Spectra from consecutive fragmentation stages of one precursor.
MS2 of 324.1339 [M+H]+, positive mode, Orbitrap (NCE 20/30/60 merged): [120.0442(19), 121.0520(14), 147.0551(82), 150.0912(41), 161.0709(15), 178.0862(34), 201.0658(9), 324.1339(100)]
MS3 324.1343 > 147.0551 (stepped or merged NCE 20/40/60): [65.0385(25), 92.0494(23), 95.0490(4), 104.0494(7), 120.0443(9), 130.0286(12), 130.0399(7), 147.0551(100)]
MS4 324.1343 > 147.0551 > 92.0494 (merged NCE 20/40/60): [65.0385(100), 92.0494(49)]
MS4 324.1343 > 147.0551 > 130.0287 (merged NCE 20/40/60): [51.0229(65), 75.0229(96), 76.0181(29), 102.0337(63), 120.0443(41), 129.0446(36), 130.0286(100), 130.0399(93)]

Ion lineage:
C18H18N3O3+ -(C10H11NO2)-> C8H7N2O+ -(C2HNO)-> C6H6N+
C18H18N3O3+ -(C10H11NO2)-> C8H7N2O+ -(H3N)-> C8H4NO+
Question: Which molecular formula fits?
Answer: C18H17N3O3
Question: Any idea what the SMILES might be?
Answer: COc1ccccc1NC(=O)C(C)n1cnc2ccccc2c1=O
